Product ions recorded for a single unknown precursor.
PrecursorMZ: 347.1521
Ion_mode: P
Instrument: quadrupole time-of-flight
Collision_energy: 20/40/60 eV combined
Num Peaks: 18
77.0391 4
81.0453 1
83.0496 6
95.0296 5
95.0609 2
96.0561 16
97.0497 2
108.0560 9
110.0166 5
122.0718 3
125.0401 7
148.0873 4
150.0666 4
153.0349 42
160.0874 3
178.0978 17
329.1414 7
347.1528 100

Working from [M+H]+: M = 347.1521 - 1.0073 = 346.1448 Da.
Only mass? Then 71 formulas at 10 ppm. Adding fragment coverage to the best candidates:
C10H19FN10OS +0.1 ppm, 100%
C14H20F2N4O4 -1.3 ppm, 100%
C17H19FN4O3 +2.0 ppm, 100%
C17H19FN4O3 and C14H20F2N4O4 tie on the fragments. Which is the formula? C17H19FN4O3 (+2.0 ppm, RDBE 10).
Fragment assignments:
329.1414 C17H18FN4O2+, loss of water (H2O)
178.0978 C9H12N3O+, loss of C8H8FNO2
153.0349 C8H6FO2+, loss of C9H14N4O
125.0401 C7H6FO+, loss of C10H14N4O2
108.0560 C5H6N3+, loss of C12H14FNO3
96.0561 C4H6N3+, loss of C13H14FNO3
83.0496 C5H7O+, loss of C12H13FN4O2
With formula C17H19FN4O3, the structure that explains the spectrum is COc1cccc(C(=O)NC2CCOCC2Nc2ccncn2)c1F.
